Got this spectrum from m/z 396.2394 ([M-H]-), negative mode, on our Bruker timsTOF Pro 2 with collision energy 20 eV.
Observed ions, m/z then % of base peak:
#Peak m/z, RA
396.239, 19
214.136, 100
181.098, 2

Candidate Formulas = C18H36FNO7 (-2.3 ppm), C16H36ClN5O4 (+2.8 ppm), C22H31N5O2 (-2.8 ppm), C16H37Cl2N7 (-5.2 ppm); 34 CHNOPSFCl formulas within 10 ppm
Formula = C22H31N5O2
Groups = amide; tertiary amine; benzene ring; piperidine; pyrazole
Smiles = CNC(=O)C1CCCCN1CC(=O)Nc1cc(C(C)(C)C)nn1-c1ccccc1
